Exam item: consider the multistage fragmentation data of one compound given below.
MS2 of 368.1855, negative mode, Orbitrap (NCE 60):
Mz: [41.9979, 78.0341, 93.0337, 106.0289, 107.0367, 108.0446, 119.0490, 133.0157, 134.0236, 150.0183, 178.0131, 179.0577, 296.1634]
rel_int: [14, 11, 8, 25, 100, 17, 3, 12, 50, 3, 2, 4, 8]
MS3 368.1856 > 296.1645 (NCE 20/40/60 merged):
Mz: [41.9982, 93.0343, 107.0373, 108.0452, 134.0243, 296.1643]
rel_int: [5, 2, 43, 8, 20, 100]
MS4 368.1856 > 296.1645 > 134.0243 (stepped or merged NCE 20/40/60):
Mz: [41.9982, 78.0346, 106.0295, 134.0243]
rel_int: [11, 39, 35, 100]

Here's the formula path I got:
C22H26NO4- -(C3H4O2)-> C19H22NO2- -(C12H18)-> C7H4NO2-
- Precursor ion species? [M-H]-
- Which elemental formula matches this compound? C22H27NO4
- Proposed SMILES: CCOC(=O)c1cc(NC(=O)C(C)c2ccc(CC(C)C)cc2)ccc1O
